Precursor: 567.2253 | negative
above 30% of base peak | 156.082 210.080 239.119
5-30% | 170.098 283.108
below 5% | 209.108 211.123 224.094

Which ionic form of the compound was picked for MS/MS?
[2M-H]-
Which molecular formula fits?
C16H16N2O3
Structure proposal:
Cc1ccc2nc(C)c(C(=O)NC3(C(=O)O)CC3)cc2c1
Which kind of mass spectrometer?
Bruker timsTOF Pro 2
Which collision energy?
60 eV
Collision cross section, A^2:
231.5
